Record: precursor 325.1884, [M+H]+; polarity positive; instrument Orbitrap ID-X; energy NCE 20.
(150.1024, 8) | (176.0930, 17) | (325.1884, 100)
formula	C16H20N8
fragments	176.0930 C8H10N5+; 150.1024 C8H12N3+
groups	piperazine; imidazole; pyrimidine
smiles	n1cnc(N2CCN(c3ncc(CC)cn3)CC2)c2ncn(C)c12
name	6-[4-(5-ethylpyrimidin-2-yl)piperazin-1-yl]-9-methyl-9H-purine
